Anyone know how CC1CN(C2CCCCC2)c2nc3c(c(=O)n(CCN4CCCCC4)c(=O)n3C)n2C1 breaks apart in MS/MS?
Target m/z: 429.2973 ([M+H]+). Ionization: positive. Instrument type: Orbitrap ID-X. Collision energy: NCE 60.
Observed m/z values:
105.0695	9	C8H9+
110.0478	14
159.0548	18
220.0827	14	C9H10N5O2+
262.1294	99	C12H16N5O2+
344.2074	100	C18H26N5O2+
